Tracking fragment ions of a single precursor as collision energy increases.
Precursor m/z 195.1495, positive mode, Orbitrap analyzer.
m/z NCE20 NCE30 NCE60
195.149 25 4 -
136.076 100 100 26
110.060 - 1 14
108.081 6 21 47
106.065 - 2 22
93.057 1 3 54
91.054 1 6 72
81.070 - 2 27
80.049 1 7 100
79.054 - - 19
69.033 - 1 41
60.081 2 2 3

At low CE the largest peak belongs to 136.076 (C8H10NO+); by high CE, 80.049 (C5H6N+) is largest.
- Identify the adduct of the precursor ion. [M]+
- MS2 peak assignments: 136.076 C8H10NO+, 110.060 C6H8NO+, 108.081 C7H10N+, 106.065 C7H8N+, 93.057 C6H7N+, 91.054 C7H7+, 81.070 C6H9+, 80.049 C5H6N+
- MolecularFormula: C11H19N2O+
- Propose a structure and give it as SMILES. C[N+](C)(C)CC#CCN1CCCC1=O
- What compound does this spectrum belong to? Oxotremorine M
